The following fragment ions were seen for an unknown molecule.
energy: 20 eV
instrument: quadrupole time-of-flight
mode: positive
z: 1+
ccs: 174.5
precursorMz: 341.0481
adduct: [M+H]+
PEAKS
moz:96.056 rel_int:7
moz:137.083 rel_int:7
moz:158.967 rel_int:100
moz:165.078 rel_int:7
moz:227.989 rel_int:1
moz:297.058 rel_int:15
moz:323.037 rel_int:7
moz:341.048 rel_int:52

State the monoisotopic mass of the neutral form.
340.0397
Precursor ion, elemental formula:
C13H14ClN4O3S+
Peak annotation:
323.037 C13H12ClN4O2S+; 297.058 C12H14ClN4OS+; 158.967 C6H4ClOS+; 137.083 C6H9N4+; 96.056 C4H6N3+
Fragment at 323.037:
C13H12ClN4O2S+
Which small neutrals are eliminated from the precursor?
H2O (water) to 323.037, CO2 (carbon dioxide) to 297.058
What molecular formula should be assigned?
C13H13ClN4O3S
Equivalents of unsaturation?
9
Please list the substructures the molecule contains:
carboxylic acid, amide, thiophene, aryl chloride
Structure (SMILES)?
c12nnc(C)n1CC(C(=O)O)N(C(=O)c1scc(C)c1Cl)C2
